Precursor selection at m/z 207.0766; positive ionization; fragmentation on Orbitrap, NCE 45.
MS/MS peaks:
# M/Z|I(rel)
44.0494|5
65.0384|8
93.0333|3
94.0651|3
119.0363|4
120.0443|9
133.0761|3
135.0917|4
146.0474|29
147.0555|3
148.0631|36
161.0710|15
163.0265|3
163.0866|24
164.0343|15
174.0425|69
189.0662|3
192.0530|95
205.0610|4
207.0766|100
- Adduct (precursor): [M+H]+
- What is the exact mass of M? 206.0691
- Parent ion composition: C10H11N2O3+
- Can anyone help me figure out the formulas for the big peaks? 192.0530 C9H8N2O3+, 174.0425 C9H6N2O2+, 163.0866 C9H11N2O+, 148.0631 C8H8N2O+, 146.0474 C8H6N2O+
- Assign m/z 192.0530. C9H8N2O3+
- NEUTRAL_LOSSES: CH3 (a methyl radical) to 192.0530, CO2 (carbon dioxide) to 163.0866
- Elemental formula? C10H10N2O3
- Ring/double-bond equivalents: 7
- Functional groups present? carboxylic acid, aniline nitrogen, benzene ring
- Annotation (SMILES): CN(C)c1nc2cccc(C(=O)O)c2o1
